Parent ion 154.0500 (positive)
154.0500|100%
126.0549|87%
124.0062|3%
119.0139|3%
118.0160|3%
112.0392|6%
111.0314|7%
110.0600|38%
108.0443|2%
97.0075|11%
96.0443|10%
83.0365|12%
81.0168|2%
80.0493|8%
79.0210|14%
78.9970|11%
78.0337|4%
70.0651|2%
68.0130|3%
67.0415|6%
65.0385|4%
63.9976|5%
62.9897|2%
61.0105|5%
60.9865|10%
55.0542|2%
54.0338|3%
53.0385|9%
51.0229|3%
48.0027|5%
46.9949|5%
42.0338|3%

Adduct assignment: [M+H]+
Give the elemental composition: C7H7NO3
Peak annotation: 126.0549 C6H8NO2+, 112.0392 C5H6NO2+, 111.0314 C5H5NO2+, 110.0600 C6H8NO+, 96.0443 C5H6NO+, 80.0493 C5H6N+, 78.0337 C5H4N+, 67.0415 C4H5N+
Total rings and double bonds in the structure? 5
Superclass/class: Pyridines and derivatives / Pyridinecarboxylic acids and derivatives
Report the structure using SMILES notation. c1cc(=O)n(C)cc1C(=O)O
Exam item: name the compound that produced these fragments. 1-methyl-6-oxo-1,6-dihydropyridine-3-carboxylic acid
Instrument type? Orbitrap ID-X, MSn scans merged into one pseudo-MS2
Collision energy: merged NCE 20/40/45/60
